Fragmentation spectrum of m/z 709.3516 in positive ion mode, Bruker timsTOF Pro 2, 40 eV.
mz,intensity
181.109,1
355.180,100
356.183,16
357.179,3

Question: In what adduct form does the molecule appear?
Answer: [2M+H]+
Question: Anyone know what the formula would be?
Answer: C16H26N4O3S
Question: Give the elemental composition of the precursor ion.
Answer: C32H53N8O6S2+
Question: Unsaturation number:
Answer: 6
Question: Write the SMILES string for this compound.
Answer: Cn1cc(N2CCN(S(=O)(=O)CC3(C)CCCCC3)CC2=O)cn1
